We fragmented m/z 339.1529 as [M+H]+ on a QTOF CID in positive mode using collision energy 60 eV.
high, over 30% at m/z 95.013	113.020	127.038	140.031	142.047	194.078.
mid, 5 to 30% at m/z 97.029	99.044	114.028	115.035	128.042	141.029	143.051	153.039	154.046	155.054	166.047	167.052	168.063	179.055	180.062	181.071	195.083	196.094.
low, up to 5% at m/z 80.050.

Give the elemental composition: C17H20F2N2O3
Please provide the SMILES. COC(=O)C1(C(=O)NCC2CCN(c3ccc(F)c(F)c3)C2)CC1
